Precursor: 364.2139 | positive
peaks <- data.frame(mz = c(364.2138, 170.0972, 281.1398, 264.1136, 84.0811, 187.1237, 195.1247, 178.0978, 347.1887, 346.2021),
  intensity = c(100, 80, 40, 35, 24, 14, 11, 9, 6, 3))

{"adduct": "[M+H]+", "neutral_mass": "363.2059", "candidate_formulas": "C21H25N5O (+2.0 ppm), C18H35ClNO2P (-7.6 ppm), C21H30FNOS (+9.4 ppm); 31 CHNOPSFCl formulas within 10 ppm", "formula": "C21H25N5O", "fragments": "347.1887 C21H23N4O+, 281.1398 C16H17N4O+, 264.1136 C16H14N3O+, 195.1247 C9H15N4O+, 187.1237 C12H15N2+, 178.0978 C9H12N3O+, 170.0972 C12H12N+, 84.0811 C5H10N+", "smiles": "NCC(NC(=O)c1ccn(C2CCCNC2)n1)c1ccc2ccccc2c1", "instrument": "Bruker timsTOF Pro 2", "collision_energy": "20 eV", "ccs": "193.8"}
